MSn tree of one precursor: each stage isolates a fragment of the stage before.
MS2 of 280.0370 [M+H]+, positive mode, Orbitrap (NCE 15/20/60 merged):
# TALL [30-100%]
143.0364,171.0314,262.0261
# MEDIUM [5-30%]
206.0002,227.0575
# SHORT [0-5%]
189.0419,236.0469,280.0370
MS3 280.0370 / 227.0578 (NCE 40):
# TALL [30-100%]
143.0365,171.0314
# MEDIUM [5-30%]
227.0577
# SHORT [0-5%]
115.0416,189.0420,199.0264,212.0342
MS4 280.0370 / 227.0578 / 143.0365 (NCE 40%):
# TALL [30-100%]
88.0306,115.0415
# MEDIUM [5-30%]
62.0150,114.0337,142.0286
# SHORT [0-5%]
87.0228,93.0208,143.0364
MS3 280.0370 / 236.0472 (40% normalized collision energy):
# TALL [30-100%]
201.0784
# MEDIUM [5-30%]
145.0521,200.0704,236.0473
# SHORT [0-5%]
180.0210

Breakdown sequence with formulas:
C13H11ClNO4+, minus ClH2O gives C13H9NO3+
C13H11ClNO4+, minus CO2 gives C12H11ClNO2+
1. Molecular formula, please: C13H10ClNO4
2. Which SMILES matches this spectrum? O=C(O)c1c[nH]cc1-c1cc(Cl)c2c(c1)OCCO2
